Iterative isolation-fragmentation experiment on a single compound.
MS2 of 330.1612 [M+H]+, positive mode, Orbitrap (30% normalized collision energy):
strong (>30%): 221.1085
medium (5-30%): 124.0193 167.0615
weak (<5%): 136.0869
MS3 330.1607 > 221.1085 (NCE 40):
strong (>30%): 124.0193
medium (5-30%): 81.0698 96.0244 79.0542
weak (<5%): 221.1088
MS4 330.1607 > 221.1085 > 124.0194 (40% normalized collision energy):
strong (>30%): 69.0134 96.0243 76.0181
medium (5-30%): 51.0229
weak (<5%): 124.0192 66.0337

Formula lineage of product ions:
C18H21FN3O2+ -(C6H7NO)-> C12H14FN2O+ -(C6H11N)-> C6H3FNO+
Composition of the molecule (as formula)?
C18H20FN3O2
Predicted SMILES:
O(CC1CCCN(C(=O)c2ccncc2F)C1)c1cccc(C)n1
